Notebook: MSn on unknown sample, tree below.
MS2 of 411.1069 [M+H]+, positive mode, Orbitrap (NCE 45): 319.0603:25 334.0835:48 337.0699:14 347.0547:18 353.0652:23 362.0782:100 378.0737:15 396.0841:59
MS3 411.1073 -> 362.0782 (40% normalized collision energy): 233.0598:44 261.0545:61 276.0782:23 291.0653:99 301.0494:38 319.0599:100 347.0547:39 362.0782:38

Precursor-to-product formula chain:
C22H19O8+ -(CH5O2)-> C21H14O6+
formula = C22H18O8
class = Lignans, neolignans and related compounds > Arylnaphthalene lignans
np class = Shikimates and Phenylpropanoids; Lignans
smiles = COc1cc(-c2c3c(c(O)c4cc5c(cc24)OCO5)COC3=O)cc(OC)c1OC
name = Dehydropodophyllotoxin
reported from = Hernandia ovigera, Hernandia guianensis, Condea verticillata, Sinopodophyllum hexandrum and others
